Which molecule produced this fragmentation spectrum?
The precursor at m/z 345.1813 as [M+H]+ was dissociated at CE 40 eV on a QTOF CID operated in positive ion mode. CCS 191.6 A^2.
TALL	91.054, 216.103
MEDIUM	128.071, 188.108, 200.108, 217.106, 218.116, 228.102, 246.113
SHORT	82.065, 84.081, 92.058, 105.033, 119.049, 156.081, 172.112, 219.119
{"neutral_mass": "344.1736", "precursor_ion": "C19H25N2O4+", "fragments": "246.113 C14H16NO3+, 228.102 C14H14NO2+, 218.116 C13H16NO2+, 216.103 C13H14NO2+, 200.108 C13H14NO+, 188.108 C12H14NO+, 128.071 C6H10NO2+, 91.054 C7H7+", "diagnostic_ions": "91.054 = benzyl/tropylium, 84.081 = tetrahydropyridinium (piperidine type)", "formula": "C19H24N2O4", "rdbe": "9", "groups": "carboxylic acid; amide; lactam; benzene ring; piperidine", "smiles": "O=C(O)C1CCN(C(=O)c2ccc(CN3CCCCC3=O)cc2)CC1", "name": "1-{4-[(2-oxopiperidin-1-yl)methyl]benzoyl}piperidine-4-carboxylic acid"}
